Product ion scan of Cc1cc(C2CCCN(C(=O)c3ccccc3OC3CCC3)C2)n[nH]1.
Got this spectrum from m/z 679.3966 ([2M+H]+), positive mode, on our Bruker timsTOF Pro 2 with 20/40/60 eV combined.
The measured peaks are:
> 30 %: [340.2018 [C20H26N3O2+]]
5–30 %: [166.1333 [C9H16N3+] 286.1536 [C16H20N3O2+]]
≤ 5 %: [147.0811 [C10H11O+] 220.1818 166.1383 121.0295 [C7H5O2+]]
